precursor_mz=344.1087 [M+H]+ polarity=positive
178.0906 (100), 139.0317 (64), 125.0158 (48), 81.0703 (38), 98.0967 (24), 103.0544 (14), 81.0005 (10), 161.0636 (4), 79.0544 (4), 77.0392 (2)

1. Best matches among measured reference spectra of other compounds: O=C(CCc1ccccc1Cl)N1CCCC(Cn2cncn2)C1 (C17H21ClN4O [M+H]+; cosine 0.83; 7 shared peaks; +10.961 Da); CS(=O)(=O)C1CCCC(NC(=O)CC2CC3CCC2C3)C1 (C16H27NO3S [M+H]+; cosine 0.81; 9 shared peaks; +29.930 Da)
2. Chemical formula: C16H22ClNO3S
3. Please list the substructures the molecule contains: amide; sulfone; benzene ring; aryl chloride
4. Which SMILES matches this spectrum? CS(=O)(=O)C1CCCCC1NC(=O)CCc1ccc(Cl)cc1
5. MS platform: Bruker timsTOF Pro 2
6. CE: 40 eV
7. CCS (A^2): 171.8
